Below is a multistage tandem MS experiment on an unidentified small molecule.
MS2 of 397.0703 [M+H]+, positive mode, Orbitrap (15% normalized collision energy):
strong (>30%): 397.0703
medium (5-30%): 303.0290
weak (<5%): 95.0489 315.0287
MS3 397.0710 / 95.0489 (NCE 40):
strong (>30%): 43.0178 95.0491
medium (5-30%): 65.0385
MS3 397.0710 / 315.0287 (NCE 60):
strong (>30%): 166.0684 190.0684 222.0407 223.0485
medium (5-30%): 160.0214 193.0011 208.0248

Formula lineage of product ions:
C17H21N2O3S3+, minus C11H14N2O2S3 gives C6H7O+
C17H21N2O3S3+, minus C5H6O gives C12H15N2O2S3+
{"formula": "C17H20N2O3S3", "smiles": "Cc1ccc(CNS(=O)(=O)c2cc(-c3nc(C(C)(C)C)cs3)cs2)o1"}
